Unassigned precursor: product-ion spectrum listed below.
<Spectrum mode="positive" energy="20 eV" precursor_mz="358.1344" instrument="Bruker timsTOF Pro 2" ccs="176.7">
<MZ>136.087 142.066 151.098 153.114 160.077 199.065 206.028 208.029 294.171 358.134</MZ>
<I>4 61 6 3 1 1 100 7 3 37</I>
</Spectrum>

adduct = [M+H]+
formula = C17H19N5O2S
smiles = Cc1nc2n(n1)CCCC2NS(=O)(=O)Cc1cccc2cccnc12
